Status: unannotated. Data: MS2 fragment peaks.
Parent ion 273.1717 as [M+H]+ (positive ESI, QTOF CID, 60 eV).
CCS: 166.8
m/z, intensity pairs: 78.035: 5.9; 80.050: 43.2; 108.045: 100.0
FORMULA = C15H20N4O
SMILES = Cn1cccc1C(=O)Nc1cc(C2CCCCC2)[nH]n1
